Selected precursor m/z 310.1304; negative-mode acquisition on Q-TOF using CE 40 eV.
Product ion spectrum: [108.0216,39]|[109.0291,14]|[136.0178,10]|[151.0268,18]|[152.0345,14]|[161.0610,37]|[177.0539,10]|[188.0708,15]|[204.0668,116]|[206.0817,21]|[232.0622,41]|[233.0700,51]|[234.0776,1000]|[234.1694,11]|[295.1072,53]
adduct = [M-H]-
formula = C15H21NO6
smiles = COc1cccc(C(=O)NCC2(OCCO)CCOC2)c1O
